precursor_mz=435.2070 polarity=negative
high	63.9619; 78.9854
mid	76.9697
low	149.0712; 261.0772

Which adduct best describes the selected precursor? [M-H]-
What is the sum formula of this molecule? C21H32N4O4S
Neutral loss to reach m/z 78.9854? C20H28N4O2
Groups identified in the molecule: amide, tertiary amine, aniline nitrogen, sulfonamide, benzene ring, piperazine
Molecular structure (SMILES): Cc1ccc(C(=O)N2CCN(CC(=O)N3CCCCCC3)CC2)cc1NS(C)(=O)=O
Instrument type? Orbitrap ID-X
CE: NCE 60
